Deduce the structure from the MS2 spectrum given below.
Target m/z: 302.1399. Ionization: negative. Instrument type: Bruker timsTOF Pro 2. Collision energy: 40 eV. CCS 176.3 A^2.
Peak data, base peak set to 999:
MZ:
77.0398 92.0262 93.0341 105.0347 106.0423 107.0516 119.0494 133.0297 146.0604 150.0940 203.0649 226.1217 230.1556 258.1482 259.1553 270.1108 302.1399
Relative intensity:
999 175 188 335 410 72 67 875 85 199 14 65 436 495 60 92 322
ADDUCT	[M-H]-
FORMULA	C17H21NO4
SMILES	COc1ccccc1C(=O)N1CCC(C(=O)O)C2CCCC21
